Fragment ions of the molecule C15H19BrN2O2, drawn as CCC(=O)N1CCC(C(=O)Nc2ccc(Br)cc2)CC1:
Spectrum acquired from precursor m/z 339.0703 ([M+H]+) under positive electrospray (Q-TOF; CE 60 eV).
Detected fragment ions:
'143.073','15' "C10H9N+"
'123.057','13' "C6H7N2O+"
'112.077','100' "C6H10NO+"
'108.045','34' "C6H6NO+"
'94.066','51' "C6H8N+"
'93.058','11' "C6H7N+"
'84.082','96' "C5H10N+"
'77.039','13' "C6H5+"
